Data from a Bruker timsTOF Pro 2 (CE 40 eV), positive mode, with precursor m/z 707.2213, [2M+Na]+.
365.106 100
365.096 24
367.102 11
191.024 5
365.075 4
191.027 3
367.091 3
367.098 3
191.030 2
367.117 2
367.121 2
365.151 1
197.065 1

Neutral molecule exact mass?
342.1150
Give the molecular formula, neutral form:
C17H18N4O2S
Which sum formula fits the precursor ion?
C34H36N8NaO4S2+
